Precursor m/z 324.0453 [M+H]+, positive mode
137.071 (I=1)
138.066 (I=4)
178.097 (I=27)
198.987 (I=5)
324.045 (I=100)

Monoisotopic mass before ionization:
323.0382
MolecularFormula:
C12H14BrN5O
Exercise: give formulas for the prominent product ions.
198.987 C7H8BrN2+, 178.097 C9H12N3O+, 138.066 C6H8N3O+
Present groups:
methoxy; pyrazole; pyrimidine; aryl bromide
Exam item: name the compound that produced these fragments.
4-{3-[(4-bromo-1H-pyrazol-1-yl)methyl]azetidin-1-yl}-6-methoxypyrimidine
Canonical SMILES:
COc1cc(N2CC(Cn3cc(Br)cn3)C2)ncn1
Instrument:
Orbitrap ID-X
Which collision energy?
20% (normalized)
